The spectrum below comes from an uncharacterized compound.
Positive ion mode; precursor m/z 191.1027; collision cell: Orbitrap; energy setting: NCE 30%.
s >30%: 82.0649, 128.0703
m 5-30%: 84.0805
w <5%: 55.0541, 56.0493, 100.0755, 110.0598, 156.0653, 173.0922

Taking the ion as [M+H]+, the neutral mass is 191.1027 - 1.0073 = 190.0954 Da.
Unique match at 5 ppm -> C7H14N2O4 (+0.4 ppm, RDBE = 2)
Observed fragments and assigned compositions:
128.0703 C6H10NO2+, loss of CH5NO2
84.0805 C5H10N+, loss of C2H5NO4
82.0649 C5H8N+, loss of C2H7NO4
Classify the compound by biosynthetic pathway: Amino acids and Peptides / Small peptides
Associated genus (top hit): Streptomyces
Name: 2,6-Diaminopimelic acid; Formula: C7H14N2O4; SMILES: NC(CCCC(N)C(=O)O)C(=O)O
